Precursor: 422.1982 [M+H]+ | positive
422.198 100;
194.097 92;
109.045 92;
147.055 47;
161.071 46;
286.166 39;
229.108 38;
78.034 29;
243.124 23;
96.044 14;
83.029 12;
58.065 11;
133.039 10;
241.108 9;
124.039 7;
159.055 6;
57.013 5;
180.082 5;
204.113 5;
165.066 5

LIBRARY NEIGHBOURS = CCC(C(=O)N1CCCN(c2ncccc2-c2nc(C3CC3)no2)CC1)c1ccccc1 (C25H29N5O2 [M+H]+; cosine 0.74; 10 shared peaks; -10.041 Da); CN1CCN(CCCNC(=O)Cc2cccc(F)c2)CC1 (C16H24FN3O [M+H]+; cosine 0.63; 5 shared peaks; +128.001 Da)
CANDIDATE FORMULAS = C23H24FN5O2 (-1.1 ppm), C17H29ClF5N3O (-2.4 ppm), C17H30Cl2FN7 (-3.5 ppm), C21H23F4N5 (+4.7 ppm); 58 CHNOPSFCl formulas within 5 ppm
FORMULA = C23H24FN5O2
FRAGMENTS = 286.166 C15H20N5O+, 194.097 C11H13FNO+, 109.045 C7H6F+
DIAGNOSTIC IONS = 109.045 = fluorobenzyl
SMILES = O=C(Cc1ccc(F)cc1)N1CCCN(c2ncccc2-c2nc(C3CC3)no2)CC1
NAME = 1-{4-[3-(3-CYCLOPROPYL-1,2,4-OXADIAZOL-5-YL)PYRIDIN-2-YL]-1,4-DIAZEPAN-1-YL}-2-(4-FLUOROPHENYL)ETHAN-1-ONE
INSTRUMENT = Orbitrap ID-X, MSn scans merged into one pseudo-MS2
COLLISION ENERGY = NCE 20/30/40/60 merged
